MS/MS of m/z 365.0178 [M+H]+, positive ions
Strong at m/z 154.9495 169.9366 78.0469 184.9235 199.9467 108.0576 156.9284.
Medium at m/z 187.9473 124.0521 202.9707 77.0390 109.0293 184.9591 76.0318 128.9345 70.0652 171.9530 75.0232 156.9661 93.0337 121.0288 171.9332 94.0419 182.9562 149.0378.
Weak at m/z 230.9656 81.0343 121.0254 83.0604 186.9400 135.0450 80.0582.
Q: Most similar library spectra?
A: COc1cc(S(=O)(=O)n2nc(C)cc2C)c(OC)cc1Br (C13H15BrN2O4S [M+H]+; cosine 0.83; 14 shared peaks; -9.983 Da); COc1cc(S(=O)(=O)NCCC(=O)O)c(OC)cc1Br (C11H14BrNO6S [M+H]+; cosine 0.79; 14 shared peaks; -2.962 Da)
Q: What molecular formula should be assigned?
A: C12H17BrN2O4S
Q: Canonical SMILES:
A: COc1cc(OC)c(S(=O)(=O)N2CCC(N)C2)cc1Br
Q: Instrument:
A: Bruker timsTOF Pro 2
Q: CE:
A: 60 eV
Q: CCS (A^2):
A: 177.5
